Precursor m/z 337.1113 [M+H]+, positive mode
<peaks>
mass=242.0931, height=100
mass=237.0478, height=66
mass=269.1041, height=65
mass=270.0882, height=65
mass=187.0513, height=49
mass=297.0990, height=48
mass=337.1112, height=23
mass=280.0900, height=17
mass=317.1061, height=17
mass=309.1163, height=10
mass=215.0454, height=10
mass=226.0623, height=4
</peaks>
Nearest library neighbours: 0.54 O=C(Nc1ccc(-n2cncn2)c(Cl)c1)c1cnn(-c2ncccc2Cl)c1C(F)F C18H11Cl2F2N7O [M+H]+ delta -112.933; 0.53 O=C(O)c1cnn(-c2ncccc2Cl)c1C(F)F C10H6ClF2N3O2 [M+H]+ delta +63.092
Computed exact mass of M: 336.1034
Formula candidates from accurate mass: C10H20N6O3S2 (+0.6 ppm), C15H14F2N4O3 (+1.9 ppm), C20H17ClN2O (+3.2 ppm), C9H15F2N8O2P (+4.9 ppm), C14H22Cl2N2O3 (+9.7 ppm); 82 CHNOPSFCl formulas within 10 ppm
Identify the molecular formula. C15H14F2N4O3
Propose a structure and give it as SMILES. O=C1CN(C(=O)c2c[nH]nc2-c2cccc(OC(F)F)c2)CCN1
MS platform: Bruker timsTOF Pro 2
Energy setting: 20 eV
Collision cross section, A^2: 172.3
